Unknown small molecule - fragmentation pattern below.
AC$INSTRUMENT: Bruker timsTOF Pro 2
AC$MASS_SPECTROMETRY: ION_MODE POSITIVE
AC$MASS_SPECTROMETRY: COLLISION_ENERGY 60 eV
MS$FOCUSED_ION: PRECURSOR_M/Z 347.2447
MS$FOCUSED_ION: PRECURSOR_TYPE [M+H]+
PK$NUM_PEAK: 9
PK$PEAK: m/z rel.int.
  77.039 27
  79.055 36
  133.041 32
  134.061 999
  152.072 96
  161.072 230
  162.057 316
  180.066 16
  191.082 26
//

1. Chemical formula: C19H30N4O2
2. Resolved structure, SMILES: N1(CC(C)CNC(=O)c2cc3c(cn2)OCCC3)CCN(CC)CC1
